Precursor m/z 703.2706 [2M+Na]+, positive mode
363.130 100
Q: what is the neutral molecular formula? C17H19F3N2O2
Which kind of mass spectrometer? Bruker timsTOF Pro 2
Energy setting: 60 eV
CCS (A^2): 256.7
